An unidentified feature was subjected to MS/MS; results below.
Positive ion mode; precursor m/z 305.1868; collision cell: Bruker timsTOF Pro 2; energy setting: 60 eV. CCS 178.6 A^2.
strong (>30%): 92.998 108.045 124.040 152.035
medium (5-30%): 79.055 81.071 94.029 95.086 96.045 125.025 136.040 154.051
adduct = [M+H]+
formula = C17H24N2O3
rdbe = 7
smiles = COc1cc(=O)[nH]cc1C(=O)N1CCCC1C1CCCCC1
